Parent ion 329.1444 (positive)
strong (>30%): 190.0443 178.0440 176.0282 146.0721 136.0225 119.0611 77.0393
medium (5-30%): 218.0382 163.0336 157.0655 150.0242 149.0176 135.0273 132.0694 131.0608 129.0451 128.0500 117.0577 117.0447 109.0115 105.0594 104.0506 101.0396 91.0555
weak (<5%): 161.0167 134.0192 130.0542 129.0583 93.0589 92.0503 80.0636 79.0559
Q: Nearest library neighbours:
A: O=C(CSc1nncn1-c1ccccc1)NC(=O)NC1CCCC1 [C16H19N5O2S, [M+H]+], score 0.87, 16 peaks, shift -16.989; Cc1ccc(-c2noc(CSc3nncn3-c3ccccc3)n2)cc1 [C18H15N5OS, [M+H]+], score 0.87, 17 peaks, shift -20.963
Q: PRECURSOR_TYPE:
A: [M+H]+
Q: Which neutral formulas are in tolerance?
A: C15H27Cl2FO2 (-0.3 ppm), C9H16F4N8O (-3.6 ppm), C17H20N4OS (+4.1 ppm), C12H20F4N4S (+8.1 ppm), C18H21N2O2P (+9.3 ppm); 47 CHNOPSFCl formulas within 10 ppm
Q: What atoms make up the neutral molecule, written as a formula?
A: C17H20N4OS
Q: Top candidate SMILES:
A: C#CC(CC)(CC)NC(=O)CSc1nncn1-c1ccccc1
Q: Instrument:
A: Bruker timsTOF Pro 2
Q: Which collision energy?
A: 60 eV
Q: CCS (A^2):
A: 180.8
